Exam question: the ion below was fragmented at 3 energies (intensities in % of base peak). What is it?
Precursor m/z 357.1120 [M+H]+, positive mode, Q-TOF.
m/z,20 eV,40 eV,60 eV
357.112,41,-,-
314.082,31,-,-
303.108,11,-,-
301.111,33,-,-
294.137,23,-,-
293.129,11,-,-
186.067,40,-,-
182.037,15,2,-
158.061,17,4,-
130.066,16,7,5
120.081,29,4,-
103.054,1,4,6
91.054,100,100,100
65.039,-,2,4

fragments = 182.037 C9H9ClNO+, 130.066 C9H8N+, 120.081 C8H10N+, 91.054 C7H7+
formula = C18H17ClN4O2
smiles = COc1cc(Cl)c(C)cc1NC(=O)c1cn(Cc2ccccc2)nn1
